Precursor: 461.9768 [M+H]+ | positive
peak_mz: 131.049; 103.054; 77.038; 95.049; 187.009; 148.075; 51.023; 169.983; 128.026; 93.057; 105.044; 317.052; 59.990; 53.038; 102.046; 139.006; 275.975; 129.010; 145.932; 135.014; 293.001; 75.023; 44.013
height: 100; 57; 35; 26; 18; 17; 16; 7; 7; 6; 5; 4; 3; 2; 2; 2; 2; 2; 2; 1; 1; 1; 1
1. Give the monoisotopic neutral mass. 460.9690
2. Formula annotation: C18H15Cl4N3OS
3. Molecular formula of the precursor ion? C18H16Cl4N3OS+
4. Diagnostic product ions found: 77.038 = phenyl
5. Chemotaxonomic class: Cinnamic acids and derivatives / Cinnamic acid amides
6. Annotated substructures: amide, aniline nitrogen, benzene ring, aryl chloride
7. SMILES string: O=C(C=Cc1ccccc1)NC(NC(=S)Nc1ccc(Cl)cc1)C(Cl)(Cl)Cl
8. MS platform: Orbitrap ID-X, MSn scans merged into one pseudo-MS2
9. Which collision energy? stepped or merged NCE 15/20/40/60
